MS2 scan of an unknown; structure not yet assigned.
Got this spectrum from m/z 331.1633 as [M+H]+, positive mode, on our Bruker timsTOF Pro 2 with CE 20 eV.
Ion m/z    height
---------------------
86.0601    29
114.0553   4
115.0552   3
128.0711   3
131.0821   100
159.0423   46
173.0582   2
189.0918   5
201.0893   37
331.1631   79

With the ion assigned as [M+H]+, the free molecule has mass 331.1633 - 1.0073 = 330.1560.
Of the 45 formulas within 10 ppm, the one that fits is C16H21F3N2O2 (+1.5 ppm, RDBE 6).
Proposed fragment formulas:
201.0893 C11H12F3+, loss of C5H10N2O2
189.0918 C12H13O2+, loss of C4H9F3N2
159.0423 C8H6F3+, loss of C8H16N2O2
131.0821 C5H11N2O2+, loss of C11H11F3
86.0601 C4H8NO+, loss of C12H14F3NO
Fragment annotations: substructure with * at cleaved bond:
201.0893 *C(CCC)c1cccc(C(F)(F)F)c1
159.0423 *C(*)c1cccc(C(F)(F)F)c1
131.0821 *NC(=O)C1CNCCO1
86.0601 *C1CNCCO1
The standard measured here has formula C16H21F3N2O2 and structure CCCC(NC(=O)C1CNCCO1)c1cccc(C(F)(F)F)c1.
